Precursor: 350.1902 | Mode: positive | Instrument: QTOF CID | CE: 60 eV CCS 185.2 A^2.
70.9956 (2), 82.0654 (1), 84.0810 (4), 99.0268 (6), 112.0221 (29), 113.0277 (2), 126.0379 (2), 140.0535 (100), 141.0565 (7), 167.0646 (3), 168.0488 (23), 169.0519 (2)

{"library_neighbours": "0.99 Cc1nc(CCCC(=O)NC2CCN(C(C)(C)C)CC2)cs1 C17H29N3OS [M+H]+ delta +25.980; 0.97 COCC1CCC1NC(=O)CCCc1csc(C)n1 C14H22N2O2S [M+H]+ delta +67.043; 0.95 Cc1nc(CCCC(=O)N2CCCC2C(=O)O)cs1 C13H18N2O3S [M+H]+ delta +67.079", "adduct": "[M+H]+", "formula": "C18H27N3O2S", "smiles": "C1(CNC(=O)C2(NC(=O)CCCc3csc(C)n3)CCCC2)CC1"}
